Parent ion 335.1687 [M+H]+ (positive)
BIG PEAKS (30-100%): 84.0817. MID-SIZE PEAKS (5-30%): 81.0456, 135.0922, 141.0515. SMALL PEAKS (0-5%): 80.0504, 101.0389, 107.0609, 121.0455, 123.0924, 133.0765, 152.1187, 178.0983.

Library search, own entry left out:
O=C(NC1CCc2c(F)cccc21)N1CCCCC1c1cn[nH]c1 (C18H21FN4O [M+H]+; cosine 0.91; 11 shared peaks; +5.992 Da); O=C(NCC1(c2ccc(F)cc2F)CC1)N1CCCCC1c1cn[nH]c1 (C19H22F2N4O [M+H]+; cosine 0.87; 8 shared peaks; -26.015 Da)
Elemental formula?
C17H20F2N4O
Main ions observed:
141.0515 C8H7F2+; 135.0922 C8H11N2+; 107.0609 C6H7N2+; 84.0817 C5H10N+
Which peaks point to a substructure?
84.0817 = tetrahydropyridinium (piperidine type)
Structure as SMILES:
CC(NC(=O)N1CCCCC1c1cn[nH]c1)c1cccc(F)c1F
MS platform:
Bruker timsTOF Pro 2
Which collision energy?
40 eV
CCS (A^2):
175.4
